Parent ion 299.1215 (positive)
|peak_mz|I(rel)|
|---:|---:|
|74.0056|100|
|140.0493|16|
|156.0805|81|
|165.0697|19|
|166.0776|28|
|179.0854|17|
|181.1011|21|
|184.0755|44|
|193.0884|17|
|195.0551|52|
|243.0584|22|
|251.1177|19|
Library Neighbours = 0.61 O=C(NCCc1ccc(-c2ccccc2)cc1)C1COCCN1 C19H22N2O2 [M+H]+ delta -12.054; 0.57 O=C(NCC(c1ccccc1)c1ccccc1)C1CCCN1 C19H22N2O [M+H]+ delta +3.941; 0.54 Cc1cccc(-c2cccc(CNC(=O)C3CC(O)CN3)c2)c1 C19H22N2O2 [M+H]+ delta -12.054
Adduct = [M+H]+
Formula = C17H18N2OS
Fragments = 251.1177 C16H15N2O+, 243.0584 C13H11N2OS+, 195.0551 C12H7N2O+
Neutral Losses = CH4S (methanethiol) to 251.1177
Rdbe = 10
Groups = thioether; benzene ring; pyrimidine
Smiles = CSc1nc(=O)c2c([nH]1)-c1ccccc1CC21CCCC1
Instrument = Orbitrap ID-X
Collision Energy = NCE 60
